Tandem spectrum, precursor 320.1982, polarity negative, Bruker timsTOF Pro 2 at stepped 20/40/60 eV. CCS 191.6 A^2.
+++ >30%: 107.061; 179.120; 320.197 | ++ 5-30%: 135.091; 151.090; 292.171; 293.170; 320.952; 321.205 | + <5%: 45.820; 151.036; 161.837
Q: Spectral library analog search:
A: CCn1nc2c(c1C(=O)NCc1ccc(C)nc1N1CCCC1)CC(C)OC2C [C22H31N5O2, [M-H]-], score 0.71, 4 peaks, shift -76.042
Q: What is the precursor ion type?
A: [M-H]-
Q: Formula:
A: C17H27N3O3
Q: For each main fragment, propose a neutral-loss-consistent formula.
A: 179.120 C10H15N2O-; 151.090 C8H11N2O-; 135.091 C8H11N2-; 107.061 C6H7N2-
Q: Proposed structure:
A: CCn1nc2c(c1C(=O)NCCC1CC(O)C1)CC(C)OC2C
